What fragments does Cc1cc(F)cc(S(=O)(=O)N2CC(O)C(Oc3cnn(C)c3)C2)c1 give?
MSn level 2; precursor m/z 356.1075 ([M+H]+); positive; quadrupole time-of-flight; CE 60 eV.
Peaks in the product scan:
83.0296=258
83.0604=32 <C4H7N2+>
89.0389=32 <C7H5+>
99.0559=101 <C4H7N2O+>
109.0456=1000 <C7H6F+>
CCS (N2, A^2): 179.9
